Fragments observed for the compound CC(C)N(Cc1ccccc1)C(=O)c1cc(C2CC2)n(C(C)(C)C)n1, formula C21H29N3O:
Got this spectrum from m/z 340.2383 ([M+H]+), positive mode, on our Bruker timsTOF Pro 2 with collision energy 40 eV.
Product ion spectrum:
{"mz_array": [91.055, 121.076, 135.056, 199.123, 225.103], "intensity_array": [1.000, 0.027, 0.227, 0.034, 0.129]}
